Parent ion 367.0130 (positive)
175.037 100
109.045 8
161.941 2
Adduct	[M+H]+
Formula	C13H10ClF3N2O3S
Fragments	175.037 C8H6F3O+
Groups	amide, benzene ring, trifluoromethyl, aryl chloride
Smiles	CN(Cc1ccc(OC(F)(F)F)cc1)C(=O)c1snc(O)c1Cl
Instrument	Bruker timsTOF Pro 2
Collision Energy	40 eV
Ccs	177.6
